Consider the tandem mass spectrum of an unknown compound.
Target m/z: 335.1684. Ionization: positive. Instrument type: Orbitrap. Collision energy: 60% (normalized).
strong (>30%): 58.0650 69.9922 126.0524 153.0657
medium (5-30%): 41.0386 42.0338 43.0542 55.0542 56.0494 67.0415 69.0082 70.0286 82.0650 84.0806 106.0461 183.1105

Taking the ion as [M+H]+, the neutral mass is 335.1684 - 1.0073 = 334.1611 Da.
16 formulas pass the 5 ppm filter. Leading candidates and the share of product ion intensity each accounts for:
C12H18N10O2 -0.9 ppm, 91%
C14H21F3N4O2 -1.6 ppm, 100%
C15H25F2N2O2P -3.1 ppm, 86%
In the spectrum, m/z 106.0461 is attributed to C4H6F2N+ from C14H21F3N4O2, which C12H18N10O2 cannot reproduce.
Top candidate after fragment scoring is C14H21F3N4O2 at -1.6 ppm with RDBE 5.
Fragment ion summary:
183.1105 C7H14F3N2+, loss of C7H8N2O2
153.0657 C7H9N2O2+, loss of C7H13F3N2
126.0524 C4H7F3N+, loss of C10H15N3O2
106.0461 C4H6F2N+, loss of C10H16FN3O2
84.0806 C5H10N+, loss of C9H12F3N3O2
82.0650 C5H8N+, loss of C9H14F3N3O2
58.0650 C3H8N+, loss of C11H14F3N3O2
Fragmentation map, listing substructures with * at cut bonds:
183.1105 *N1CCN(CC(F)(F)F)C(C)C1
153.0657 *C(=O)Nc1cc(C(C)C)on1
This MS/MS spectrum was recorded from CC(C)c1cc(NC(=O)N2CCN(CC(F)(F)F)C(C)C2)no1, which has the formula C14H21F3N4O2.
